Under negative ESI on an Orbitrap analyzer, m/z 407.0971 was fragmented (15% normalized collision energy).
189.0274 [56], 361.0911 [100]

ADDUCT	[M+HCOO]-
NEUTRAL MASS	362.0991
FORMULA	C17H13F3N4O2
PRECURSOR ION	C18H14F3N4O4-
SMILES	O=C(NCCc1nnc(-c2ccccc2)o1)c1ccnc(C(F)(F)F)c1
